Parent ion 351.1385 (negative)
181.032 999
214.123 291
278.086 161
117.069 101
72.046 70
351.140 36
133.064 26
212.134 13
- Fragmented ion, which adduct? [M-H]-
- Formulas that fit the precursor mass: C17H24N2O4S (+0.3 ppm), C17H21F5O2 (-1.1 ppm), C19H25ClO4 (+4.7 ppm), C10H24F3N4O4P (-8.4 ppm); 69 CHNOPSFCl formulas within 10 ppm
- Write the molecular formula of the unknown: C17H24N2O4S
- Assign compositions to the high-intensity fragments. 278.086 C14H16NO3S-; 181.032 C9H9O2S-; 117.069 C9H9-; 72.046 C3H6NO-
- SMILES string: C1CN(S(=O)(=O)c2ccc(C3CC3)cc2)CC(O)(CC(=O)NC)C1
- Instrument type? Bruker timsTOF Pro 2
- Which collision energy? 20/40/60 eV combined
- Collision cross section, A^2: 180.2
